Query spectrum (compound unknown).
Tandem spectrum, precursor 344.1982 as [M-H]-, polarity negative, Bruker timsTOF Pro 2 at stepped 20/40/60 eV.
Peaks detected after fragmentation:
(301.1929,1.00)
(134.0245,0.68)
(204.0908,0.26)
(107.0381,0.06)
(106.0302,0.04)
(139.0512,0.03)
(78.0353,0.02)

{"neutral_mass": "345.2052", "precursor_ion": "C19H26N3O3-", "fragments": "301.1929 C18H25N2O2-, 204.0908 C11H12N2O2-, 134.0245 C7H4NO2-, 107.0381 C6H5NO-, 106.0302 C6H4NO-", "neutral_losses": "CHNO (isocyanic acid) to 301.1929", "formula": "C19H27N3O3", "rdbe": "8", "groups": "amide; urea; benzene ring; pyrrolidine", "smiles": "NC(=O)N1CCCC1C(=O)Nc1ccc(OCC2CCCCC2)cc1"}
